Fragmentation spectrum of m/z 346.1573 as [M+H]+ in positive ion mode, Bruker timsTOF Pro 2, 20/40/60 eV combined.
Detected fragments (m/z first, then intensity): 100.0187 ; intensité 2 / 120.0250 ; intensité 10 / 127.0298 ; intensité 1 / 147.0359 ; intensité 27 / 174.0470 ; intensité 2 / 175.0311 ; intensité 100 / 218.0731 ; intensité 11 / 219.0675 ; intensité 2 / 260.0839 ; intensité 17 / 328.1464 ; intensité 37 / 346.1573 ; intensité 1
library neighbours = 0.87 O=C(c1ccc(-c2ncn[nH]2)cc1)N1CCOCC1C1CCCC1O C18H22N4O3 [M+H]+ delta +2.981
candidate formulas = C12H26Cl2FN5O (+0.5 ppm), C18H20FN3O3 (+3.3 ppm), C12H29Cl2N5S (-5.9 ppm); 58 CHNOPSFCl formulas within 10 ppm
formula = C18H20FN3O3
fragments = 328.1464 C18H19FN3O2+; 175.0311 C9H4FN2O+; 147.0359 C8H4FN2+
rdbe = 10
groups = amide; alcohol; benzene ring; morpholine; aryl fluoride
smiles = O=C(c1cc2nccnc2cc1F)N1CCOCC1C1CCCC1O
